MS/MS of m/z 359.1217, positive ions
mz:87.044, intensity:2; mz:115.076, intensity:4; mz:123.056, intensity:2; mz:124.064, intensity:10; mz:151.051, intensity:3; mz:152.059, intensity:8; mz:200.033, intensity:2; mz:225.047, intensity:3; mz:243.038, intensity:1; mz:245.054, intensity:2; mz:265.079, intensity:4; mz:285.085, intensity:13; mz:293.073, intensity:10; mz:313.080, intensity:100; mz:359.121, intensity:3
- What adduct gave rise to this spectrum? [M+H]+
- Which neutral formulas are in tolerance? C16H17F3N2O4 (+1.1 ppm), C11H15FN8O5 (-1.5 ppm), C13H25Cl2FN4S (-4.7 ppm); 101 CHNOPSFCl formulas within 10 ppm
- MolecularFormula: C16H17F3N2O4
- What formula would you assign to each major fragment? 313.080 C14H12F3N2O3+; 293.073 C14H11F2N2O3+; 285.085 C13H12F3N2O2+; 124.064 C6H8N2O+; 115.076 C6H11O2+
- Annotation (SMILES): c1(OCc2nnc(C3(OCC)CCOC3)o2)ccccc1C(F)(F)F
- Compound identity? 2-(3-ethoxyoxolan-3-yl)-5-{[2-(trifluoromethyl)phenoxy]methyl}-1,3,4-oxadiazole
- Instrument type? Bruker timsTOF Pro 2
- CE: 20 eV
- Collision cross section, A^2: 174.7
